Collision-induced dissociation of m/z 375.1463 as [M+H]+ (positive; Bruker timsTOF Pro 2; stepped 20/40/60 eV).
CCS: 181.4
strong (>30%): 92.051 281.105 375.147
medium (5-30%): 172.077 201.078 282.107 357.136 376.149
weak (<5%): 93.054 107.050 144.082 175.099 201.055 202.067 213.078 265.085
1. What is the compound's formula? C21H18N4O3
2. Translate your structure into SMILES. O=C(Nc1ccn(Cc2cccnc2)n1)c1occc1COc1ccccc1
